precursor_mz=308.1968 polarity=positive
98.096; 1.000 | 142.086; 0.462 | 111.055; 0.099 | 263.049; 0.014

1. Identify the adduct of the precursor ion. [M+H]+
2. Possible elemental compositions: C16H25N3O3 (-0.2 ppm), C14H27F2N3S (+0.5 ppm), C10H26N7O2P (+3.1 ppm), C13H26FN3O4 (-3.9 ppm), C9H22FN9O2 (+4.8 ppm); 7 CHNOPSFCl formulas within 5 ppm
3. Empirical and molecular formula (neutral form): C16H25N3O3
4. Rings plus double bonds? 6
5. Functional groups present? carbamate, piperidine
6. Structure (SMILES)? Cc1ccc(OCC2CCN(C(=O)OC(C)(C)C)CC2)nn1
7. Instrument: Orbitrap ID-X
8. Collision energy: NCE 20
